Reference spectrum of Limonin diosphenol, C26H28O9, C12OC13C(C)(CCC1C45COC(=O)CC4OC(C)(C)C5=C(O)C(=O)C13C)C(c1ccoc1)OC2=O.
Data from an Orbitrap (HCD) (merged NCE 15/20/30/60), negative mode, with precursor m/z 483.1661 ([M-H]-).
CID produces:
421.1633 999
161.0607 951
395.1480 327
135.0451 208
163.0401 166
81.0344 158
259.0962 130
87.0087 88
67.0187 74
423.1422 70
377.1368 63
43.0188 58
293.1173 49
483.1645 47
255.1378 46
403.1526 40
393.1683 39
137.0607 39
135.0815 38
59.0136 37
